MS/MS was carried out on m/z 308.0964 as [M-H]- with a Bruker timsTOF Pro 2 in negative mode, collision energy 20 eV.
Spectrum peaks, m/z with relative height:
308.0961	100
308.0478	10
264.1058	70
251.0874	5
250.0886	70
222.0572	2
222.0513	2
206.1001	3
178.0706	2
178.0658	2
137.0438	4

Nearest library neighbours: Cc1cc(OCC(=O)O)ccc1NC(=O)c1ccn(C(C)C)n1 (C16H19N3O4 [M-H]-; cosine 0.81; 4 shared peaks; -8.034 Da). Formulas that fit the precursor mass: C15H19NO4S (+0.6 ppm), C6H18F3N7S2 (+6.3 ppm), C7H18ClF2N5O4 (+6.9 ppm), C7H15F4N5O4 (-7.6 ppm), C14H22Cl2FNO (-8.3 ppm); 42 CHNOPSFCl formulas within 10 ppm. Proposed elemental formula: C15H19NO4S. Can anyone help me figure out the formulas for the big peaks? 264.1058 C14H18NO2S-, 250.0886 C13H16NO2S-, 206.1001 C12H16NS-, 137.0438 C8H9S-. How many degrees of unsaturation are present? 7. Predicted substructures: carboxylic acid, amide, morpholine, thiophene. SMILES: O=C(O)CC1COCCN1C(=O)c1csc2c1CCCC2.
